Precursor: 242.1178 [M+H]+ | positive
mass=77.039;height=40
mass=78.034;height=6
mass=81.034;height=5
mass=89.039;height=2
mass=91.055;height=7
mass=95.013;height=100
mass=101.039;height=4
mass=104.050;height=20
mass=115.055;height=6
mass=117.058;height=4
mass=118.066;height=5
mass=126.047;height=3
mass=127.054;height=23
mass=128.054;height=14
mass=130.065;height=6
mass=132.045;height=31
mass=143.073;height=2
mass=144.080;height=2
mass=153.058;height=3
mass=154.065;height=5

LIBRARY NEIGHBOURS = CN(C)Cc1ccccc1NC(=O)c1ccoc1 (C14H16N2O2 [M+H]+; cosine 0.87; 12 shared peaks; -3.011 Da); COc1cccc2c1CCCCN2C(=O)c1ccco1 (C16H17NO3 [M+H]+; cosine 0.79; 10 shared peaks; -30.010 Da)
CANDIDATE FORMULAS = C6H17FN5O2P (+0.6 ppm), C15H15NO2 (+1.0 ppm), C10H16ClN5 (+4.6 ppm), C8H12FN7O (+7.4 ppm); 14 CHNOPSFCl formulas within 10 ppm
FORMULA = C15H15NO2
FRAGMENTS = 132.045 C8H6NO+; 127.054 C10H7+; 104.050 C7H6N+; 95.013 C5H3O2+; 77.039 C6H5+
DIAGNOSTIC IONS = 91.055 = benzyl/tropylium; 77.039 = phenyl
SMILES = c1cccc2c1N(C(=O)c1ccco1)CCCC2
INSTRUMENT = Bruker timsTOF Pro 2
COLLISION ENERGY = 60 eV
CCS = 150.2
